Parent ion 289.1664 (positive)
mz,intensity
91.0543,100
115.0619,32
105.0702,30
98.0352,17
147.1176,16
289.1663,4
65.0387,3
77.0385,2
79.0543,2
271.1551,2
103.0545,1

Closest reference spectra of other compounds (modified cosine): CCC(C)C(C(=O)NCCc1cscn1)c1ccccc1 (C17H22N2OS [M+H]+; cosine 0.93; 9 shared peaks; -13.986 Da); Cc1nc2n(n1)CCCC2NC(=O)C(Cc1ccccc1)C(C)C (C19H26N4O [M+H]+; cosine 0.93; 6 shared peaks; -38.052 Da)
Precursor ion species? [M+H]+
Exact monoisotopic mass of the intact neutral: 288.1586
Neutral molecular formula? C15H20N4O2
For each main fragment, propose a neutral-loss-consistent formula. 147.1176 C11H15+; 115.0619 C3H7N4O+; 105.0702 C8H9+; 98.0352 C3H4N3O+; 91.0543 C7H7+
What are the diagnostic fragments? 91.0543 = benzyl/tropylium, 77.0385 = phenyl
Equivalents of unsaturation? 8
So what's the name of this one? 4-methyl-N-[(5-oxo-4,5-dihydro-1H-1,2,4-triazol-3-yl)methyl]-2-phenylpentanamide
What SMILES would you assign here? CC(C)CC(C(=O)NCc1n[nH]c(=O)[nH]1)c1ccccc1
Instrument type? Bruker timsTOF Pro 2
Which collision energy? 20/40/60 eV combined
CCS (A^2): 175.0
